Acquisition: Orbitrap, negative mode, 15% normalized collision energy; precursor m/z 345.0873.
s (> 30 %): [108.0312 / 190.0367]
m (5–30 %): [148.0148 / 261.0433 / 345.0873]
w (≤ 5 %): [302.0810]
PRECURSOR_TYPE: [M-H]-. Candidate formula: C15H15ClN6O2. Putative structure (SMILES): CN(Cc1ccc(Cl)cc1)C(=O)CCc1nc(-c2ncn[nH]2)no1.
